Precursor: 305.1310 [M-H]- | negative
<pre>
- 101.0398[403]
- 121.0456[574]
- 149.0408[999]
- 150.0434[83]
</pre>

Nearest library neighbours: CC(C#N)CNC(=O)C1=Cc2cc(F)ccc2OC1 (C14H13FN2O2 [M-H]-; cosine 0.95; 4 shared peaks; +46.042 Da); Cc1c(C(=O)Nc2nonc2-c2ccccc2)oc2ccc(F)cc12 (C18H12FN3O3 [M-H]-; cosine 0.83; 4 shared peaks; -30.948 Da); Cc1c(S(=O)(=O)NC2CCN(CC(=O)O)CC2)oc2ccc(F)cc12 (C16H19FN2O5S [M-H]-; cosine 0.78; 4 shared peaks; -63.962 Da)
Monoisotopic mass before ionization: 306.1380
Molecular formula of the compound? C16H19FN2O3
Note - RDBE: 8
So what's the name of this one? 6-fluoro-N-[2-(morpholin-4-yl)ethyl]-2H-chromene-3-carboxamide
Which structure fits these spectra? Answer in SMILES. O=C(NCCN1CCOCC1)C1=Cc2cc(F)ccc2OC1
MS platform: Bruker timsTOF Pro 2
Collision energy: 40 eV
Collision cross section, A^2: 177.2
